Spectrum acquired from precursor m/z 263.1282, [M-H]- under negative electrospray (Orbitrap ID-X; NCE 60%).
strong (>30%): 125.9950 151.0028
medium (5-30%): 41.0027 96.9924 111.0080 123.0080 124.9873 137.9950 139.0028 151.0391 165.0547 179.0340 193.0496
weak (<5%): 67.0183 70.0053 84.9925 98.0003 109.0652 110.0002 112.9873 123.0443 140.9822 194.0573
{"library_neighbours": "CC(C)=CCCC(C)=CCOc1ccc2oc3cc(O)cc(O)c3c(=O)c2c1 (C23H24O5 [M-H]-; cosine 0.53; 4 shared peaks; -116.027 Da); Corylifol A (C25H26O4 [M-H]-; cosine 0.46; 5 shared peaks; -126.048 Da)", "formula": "C15H20O4", "np_class": "Terpenoids / Meroterpenoids", "name": "hulupinic acid", "smiles": "CC(C)=CCC1(CC=C(C)C)C(=O)C(O)=C(O)C1=O", "main_family": "Cannabaceae"}
